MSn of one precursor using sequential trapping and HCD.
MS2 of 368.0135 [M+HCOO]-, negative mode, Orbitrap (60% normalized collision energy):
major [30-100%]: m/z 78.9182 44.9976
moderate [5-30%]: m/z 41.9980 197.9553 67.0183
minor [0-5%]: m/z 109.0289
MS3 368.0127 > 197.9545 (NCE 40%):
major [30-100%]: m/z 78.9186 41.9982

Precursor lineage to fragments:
C15H15BrNO5- -(C8H10O4)-> C7H5BrNO-
FORMULA	C14H14BrNO3
SMILES	c1cocc1C(O)CCNC(=O)c1cccc(Br)c1
